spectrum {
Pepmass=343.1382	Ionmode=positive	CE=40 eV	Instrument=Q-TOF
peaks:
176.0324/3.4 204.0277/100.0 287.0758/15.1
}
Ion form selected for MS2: [M+H]+. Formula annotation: C15H17F3N4O2. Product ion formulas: 287.0758 C11H10F3N4O2+, 204.0277 C8H5F3NO2+, 176.0324 C7H5F3NO+. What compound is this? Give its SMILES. CC(C)Cn1cc(NC(=O)c2ccc(OCC(F)(F)F)nc2)cn1.
